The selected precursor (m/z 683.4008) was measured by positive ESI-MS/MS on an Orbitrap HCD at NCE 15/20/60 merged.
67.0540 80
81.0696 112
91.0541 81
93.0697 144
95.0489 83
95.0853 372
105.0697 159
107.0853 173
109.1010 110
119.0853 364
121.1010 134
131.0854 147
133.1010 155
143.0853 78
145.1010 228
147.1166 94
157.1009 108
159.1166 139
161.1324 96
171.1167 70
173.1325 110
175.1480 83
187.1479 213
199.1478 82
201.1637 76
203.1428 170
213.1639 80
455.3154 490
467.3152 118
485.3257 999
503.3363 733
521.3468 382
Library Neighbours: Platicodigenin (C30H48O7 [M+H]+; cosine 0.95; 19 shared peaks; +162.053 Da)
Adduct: [M+H]+
Formula: C36H58O12
Precursor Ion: C36H59O12+
Fragments: 521.3468 C30H49O7+, 503.3363 C30H47O6+, 485.3257 C30H45O5+, 455.3154 C29H43O4+, 95.0853 C7H11+
Rdbe: 8
Smiles: CC1(C)CCC2(C(=O)O)C(O)CC3(C)C(=CCC4C5(C)CC(O)C(OC6OC(CO)C(O)C(O)C6O)C(CO)(CO)C5CCC43C)C2C1
Name: 3-O-beta-D-Glucopyranosylplatycodigenin
